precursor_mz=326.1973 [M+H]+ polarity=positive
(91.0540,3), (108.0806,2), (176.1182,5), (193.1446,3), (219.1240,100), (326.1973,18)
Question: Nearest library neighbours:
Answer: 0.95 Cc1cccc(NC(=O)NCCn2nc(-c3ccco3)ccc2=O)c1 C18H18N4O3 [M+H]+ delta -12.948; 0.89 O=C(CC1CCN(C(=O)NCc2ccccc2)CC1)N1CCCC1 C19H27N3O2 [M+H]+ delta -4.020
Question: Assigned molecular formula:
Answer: C18H23N5O
Question: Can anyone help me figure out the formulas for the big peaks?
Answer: 219.1240 C11H15N4O+, 193.1446 C10H17N4+, 176.1182 C10H14N3+, 91.0540 C7H7+
Question: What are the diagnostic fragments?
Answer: 91.0540 = benzyl/tropylium
Question: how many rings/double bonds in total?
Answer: 10
Question: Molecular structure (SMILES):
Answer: C1CN(c2ncccn2)CCC1CNC(=O)NCc1ccccc1
Question: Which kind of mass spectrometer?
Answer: Orbitrap ID-X
Question: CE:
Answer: 20% (normalized)
